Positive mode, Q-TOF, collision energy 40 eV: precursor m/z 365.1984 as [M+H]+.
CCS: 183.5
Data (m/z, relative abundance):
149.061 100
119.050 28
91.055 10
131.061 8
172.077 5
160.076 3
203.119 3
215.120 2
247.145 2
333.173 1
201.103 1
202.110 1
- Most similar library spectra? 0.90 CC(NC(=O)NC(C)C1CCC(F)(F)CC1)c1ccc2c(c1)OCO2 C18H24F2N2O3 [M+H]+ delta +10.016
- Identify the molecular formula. C21H24N4O2
- Can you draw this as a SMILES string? COCc1ccccc1C(=O)N1CCN(Cc2nc3ccccc3[nH]2)CC1
